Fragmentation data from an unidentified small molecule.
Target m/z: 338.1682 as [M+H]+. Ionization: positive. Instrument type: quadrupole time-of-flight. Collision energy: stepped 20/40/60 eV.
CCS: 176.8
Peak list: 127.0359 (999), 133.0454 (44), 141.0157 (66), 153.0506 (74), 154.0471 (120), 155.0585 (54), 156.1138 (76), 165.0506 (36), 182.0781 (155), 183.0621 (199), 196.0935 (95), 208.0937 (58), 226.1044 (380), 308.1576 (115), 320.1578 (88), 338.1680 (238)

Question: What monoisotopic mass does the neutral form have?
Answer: 337.1602
Question: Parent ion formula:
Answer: C17H22F2N3O2+
Question: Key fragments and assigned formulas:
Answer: 320.1578 C17H20F2N3O+; 308.1576 C16H20F2N3O+; 226.1044 C12H14F2NO+; 196.0935 C11H12F2N+; 183.0621 C10H9F2O+; 182.0781 C10H10F2N+; 154.0471 C8H6F2N+; 127.0359 C7H5F2+
Question: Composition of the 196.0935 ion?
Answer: C11H12F2N+
Question: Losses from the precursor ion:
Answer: H2O (water) to 320.1578, CH2O (formaldehyde) to 308.1576
Question: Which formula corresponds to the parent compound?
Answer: C17H21F2N3O2
Question: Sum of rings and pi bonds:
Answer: 8
Question: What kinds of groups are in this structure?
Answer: amide, secondary amine, nitrile, benzene ring, aryl fluoride
Question: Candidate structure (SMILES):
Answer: CC(NC1CCOC1c1ccc(F)c(F)c1)C(=O)N(C)CCC#N
